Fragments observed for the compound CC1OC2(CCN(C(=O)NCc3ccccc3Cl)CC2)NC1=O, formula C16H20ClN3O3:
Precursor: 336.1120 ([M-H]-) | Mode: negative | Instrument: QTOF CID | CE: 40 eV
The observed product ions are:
Big peaks, over 30%:
96.046 169.099
Mid-size peaks, 5 to 30%:
68.051 97.077 140.072
Small peaks, up to 5%:
108.046
